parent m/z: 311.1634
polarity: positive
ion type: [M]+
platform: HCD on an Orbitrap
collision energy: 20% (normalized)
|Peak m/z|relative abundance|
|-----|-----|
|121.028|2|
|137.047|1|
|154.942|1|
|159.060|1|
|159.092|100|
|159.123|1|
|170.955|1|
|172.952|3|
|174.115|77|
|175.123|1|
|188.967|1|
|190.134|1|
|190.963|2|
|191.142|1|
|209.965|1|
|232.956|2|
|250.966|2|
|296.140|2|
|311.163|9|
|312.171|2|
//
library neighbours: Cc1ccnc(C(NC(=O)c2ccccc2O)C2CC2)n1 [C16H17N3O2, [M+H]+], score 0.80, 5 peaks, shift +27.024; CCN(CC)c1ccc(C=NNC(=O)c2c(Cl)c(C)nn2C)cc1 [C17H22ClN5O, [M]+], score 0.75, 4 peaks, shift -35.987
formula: C18H21N3O2
precursor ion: C18H21N3O2+
fragments: 174.115 C11H14N2+; 159.092 C10H11N2+
class: Benzenoids > Benzene and substituted derivatives > Benzoic acids and derivatives
smiles: c1(N(CC)CC)ccc(C=NNC(=O)c2ccc(O)cc2)cc1
